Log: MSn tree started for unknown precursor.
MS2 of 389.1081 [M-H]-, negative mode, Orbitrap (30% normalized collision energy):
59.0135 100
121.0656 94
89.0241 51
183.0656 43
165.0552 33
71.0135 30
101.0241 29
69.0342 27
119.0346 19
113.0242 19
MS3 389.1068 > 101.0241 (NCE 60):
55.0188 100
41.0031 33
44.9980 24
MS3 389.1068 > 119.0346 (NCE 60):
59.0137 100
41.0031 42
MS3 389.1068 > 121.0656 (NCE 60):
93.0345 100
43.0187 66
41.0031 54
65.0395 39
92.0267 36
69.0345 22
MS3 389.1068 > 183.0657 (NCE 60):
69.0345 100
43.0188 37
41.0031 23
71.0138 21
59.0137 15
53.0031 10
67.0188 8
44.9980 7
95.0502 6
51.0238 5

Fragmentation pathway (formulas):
C16H21O11- -(C12H16O8)-> C4H5O3-
C16H21O11- -(C12H14O7)-> C4H7O4-
C16H21O11- -(C8H12O10)-> C8H9O-
C16H21O11- -(C7H10O7)-> C9H11O4-
{"formula": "C16H22O11", "class": "Organic oxygen compounds / Organooxygen compounds", "smiles": "CC1OC(=O)CC2C(C(=O)O)=COC(OC3OC(CO)C(O)C(O)C3O)C12", "main_family": "Oleaceae"}
